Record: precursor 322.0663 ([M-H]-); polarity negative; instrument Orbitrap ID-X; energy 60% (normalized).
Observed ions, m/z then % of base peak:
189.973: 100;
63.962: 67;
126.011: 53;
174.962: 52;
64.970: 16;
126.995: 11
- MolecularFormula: C16H18ClNO2S
- What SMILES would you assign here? CC(CCc1ccccc1)NS(=O)(=O)c1ccc(Cl)cc1
